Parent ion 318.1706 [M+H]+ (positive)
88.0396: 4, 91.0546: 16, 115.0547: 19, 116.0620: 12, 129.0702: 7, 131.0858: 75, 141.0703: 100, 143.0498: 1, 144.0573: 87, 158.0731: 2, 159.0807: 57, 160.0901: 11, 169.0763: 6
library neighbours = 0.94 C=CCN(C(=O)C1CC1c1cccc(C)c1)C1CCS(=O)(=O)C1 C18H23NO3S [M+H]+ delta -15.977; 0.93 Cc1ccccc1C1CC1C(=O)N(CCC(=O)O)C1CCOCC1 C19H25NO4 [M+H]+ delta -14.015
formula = C18H23NO4
diagnostic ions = 91.0546 = benzyl/tropylium
smiles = Cc1ccccc1C1CC1C(=O)N(CC(=O)O)C1CCOCC1
instrument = Bruker timsTOF Pro 2
collision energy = 40 eV
ccs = 174.3
